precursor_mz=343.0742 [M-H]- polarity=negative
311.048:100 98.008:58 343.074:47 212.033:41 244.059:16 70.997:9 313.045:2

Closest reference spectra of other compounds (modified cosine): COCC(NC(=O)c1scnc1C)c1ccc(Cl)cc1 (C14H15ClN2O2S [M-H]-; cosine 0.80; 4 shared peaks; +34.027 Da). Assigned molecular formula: C15H15F3N2O2S. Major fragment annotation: 311.048 C14H10F3N2OS-; 244.059 C11H9F3NO2-; 212.033 C10H5F3NO-. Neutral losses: CH4O (methanol) to 311.048. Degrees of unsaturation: 8. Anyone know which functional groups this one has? amide, methoxy, benzene ring, thiazole, trifluoromethyl. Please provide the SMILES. COCC(NC(=O)c1scnc1C)c1cccc(C(F)(F)F)c1. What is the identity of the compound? N-{2-methoxy-1-[3-(trifluoromethyl)phenyl]ethyl}-4-methyl-1,3-thiazole-5-carboxamide. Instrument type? Bruker timsTOF Pro 2. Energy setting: 20 eV. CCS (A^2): 177.1.
